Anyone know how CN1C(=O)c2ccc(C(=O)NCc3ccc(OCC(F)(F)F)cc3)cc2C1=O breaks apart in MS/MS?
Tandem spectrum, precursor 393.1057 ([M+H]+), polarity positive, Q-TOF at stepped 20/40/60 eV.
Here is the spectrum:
peaks <- data.frame(mz = c(78.047, 103.018, 107.050, 188.035, 189.053),
  intensity = c(3, 2, 10, 11, 100),
  ion = c("C6H6+", "C7H3O+", "C7H7O+", "C10H6NO3+", "C9H8F3O+"))
